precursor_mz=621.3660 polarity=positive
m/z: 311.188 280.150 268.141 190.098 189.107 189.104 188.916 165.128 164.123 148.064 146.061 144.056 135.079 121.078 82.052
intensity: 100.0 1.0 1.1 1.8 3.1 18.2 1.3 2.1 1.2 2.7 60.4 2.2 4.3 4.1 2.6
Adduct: [2M+H]+
Formula: C18H22N4O
Precursor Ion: C36H45N8O2+
Fragments: 311.188 C18H23N4O+, 189.104 C11H13N2O+, 146.061 C9H8NO+
Smiles: COc1ccc(C#N)cc1CN(C)CC1CCc2nccn2C1
Name: 3-{[({5H,6H,7H,8H-imidazo[1,2-a]pyridin-6-yl}methyl)(methyl)amino]methyl}-4-methoxybenzonitrile
Instrument: Bruker timsTOF Pro 2
Collision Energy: 60 eV
Ccs: 241.6
